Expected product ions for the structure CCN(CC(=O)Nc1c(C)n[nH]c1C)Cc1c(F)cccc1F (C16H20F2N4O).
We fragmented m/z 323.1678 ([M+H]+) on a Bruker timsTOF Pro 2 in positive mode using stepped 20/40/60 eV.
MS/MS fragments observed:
323.1685 24; 184.0943 52; 127.0363 100; 101.0204 3
CCS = 170.4
